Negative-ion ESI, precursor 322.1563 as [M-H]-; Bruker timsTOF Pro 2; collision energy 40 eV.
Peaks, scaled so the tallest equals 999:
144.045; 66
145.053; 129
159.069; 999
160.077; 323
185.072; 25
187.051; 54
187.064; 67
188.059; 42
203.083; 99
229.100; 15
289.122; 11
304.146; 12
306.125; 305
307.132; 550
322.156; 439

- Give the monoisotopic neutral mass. 323.1634
- formula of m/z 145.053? C9H7NO-
- Observed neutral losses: CH3 (a methyl radical) to 307.132
- Provide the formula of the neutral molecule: C19H21N3O2
- Structural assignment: Cc1ccc(C(C)NC(=O)c2ccc3c(c2)C(C)(C)C(=O)N3)nc1
